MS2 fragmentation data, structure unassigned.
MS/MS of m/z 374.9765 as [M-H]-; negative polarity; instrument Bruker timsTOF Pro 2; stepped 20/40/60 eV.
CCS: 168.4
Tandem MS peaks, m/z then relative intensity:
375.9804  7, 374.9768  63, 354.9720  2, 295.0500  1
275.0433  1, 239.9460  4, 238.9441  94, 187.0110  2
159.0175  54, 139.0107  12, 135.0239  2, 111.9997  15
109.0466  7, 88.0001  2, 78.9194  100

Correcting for [M-H]-, the parent compound comes out at 374.9765 + 1.0073 = 375.9838 Da.
Elemental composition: C14H9BrF4N2O, +0.9 ppm, RDBE 9.
Interpreting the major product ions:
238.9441 C6H3BrF3N2-, loss of C8H5FO
159.0175 C6H2F3N2-, loss of C8H6BrFO
139.0107 C6HF2N2-, loss of C8H7BrF2O
78.9194 Br-, loss of C14H8F4N2O; bromide
Likely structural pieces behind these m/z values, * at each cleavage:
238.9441 *Nc1ncc(C(F)(F)F)cc1Br
159.0175 *Nc1ncc(C(F)(F)F)cc1*
Hit: N-[3-bromo-5-(trifluoromethyl)pyridin-2-yl]-2-(2-fluorophenyl)acetamide, C14H9BrF4N2O, c1ccc(F)c(CC(=O)Nc2ncc(C(F)(F)F)cc2Br)c1
